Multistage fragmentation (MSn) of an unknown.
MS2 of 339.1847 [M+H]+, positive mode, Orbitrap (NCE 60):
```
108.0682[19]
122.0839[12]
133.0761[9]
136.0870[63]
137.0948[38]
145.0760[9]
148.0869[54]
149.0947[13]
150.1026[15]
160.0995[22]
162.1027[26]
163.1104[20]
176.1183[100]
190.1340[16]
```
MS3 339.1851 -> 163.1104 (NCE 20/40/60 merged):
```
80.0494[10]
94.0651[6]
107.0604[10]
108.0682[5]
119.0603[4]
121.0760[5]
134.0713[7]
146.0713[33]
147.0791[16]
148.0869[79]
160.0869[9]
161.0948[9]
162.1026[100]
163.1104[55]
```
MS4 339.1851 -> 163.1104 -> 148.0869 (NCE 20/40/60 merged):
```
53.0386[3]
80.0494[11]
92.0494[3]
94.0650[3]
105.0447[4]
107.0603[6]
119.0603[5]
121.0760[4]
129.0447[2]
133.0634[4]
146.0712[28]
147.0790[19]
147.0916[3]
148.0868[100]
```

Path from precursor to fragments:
C16H27N4O2S+ -(C7H14NO2S)-> C9H13N3+ -(CH3)-> C8H10N3+
1. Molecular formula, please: C16H26N4O2S
2. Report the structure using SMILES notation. Cc1ncnc(N2CCC(S(=O)(=O)N3CCCCC3)CC2)c1C
